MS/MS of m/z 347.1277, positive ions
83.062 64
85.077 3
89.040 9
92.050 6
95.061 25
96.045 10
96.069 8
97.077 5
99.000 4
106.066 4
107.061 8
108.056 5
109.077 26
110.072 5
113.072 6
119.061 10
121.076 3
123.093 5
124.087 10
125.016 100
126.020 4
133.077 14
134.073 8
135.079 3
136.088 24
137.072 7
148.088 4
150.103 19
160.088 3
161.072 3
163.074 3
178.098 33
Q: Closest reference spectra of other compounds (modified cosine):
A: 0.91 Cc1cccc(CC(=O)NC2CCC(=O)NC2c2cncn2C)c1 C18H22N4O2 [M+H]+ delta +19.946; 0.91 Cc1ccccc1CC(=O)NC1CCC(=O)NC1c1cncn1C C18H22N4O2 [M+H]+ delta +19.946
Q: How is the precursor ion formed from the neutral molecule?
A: [M+H]+
Q: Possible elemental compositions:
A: C17H19ClN4O2 (+2.2 ppm), C23H19FS (+3.7 ppm), C12H16F6N4O (-7.0 ppm); 87 CHNOPSFCl formulas within 10 ppm
Q: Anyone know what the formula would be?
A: C17H19ClN4O2
Q: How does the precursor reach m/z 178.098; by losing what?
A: C8H8ClNO
Q: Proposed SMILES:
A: Cn1cncc1C1NC(=O)CCC1NC(=O)Cc1cccc(Cl)c1
Q: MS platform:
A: Bruker timsTOF Pro 2
Q: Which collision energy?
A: 60 eV
Q: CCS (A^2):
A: 176.1
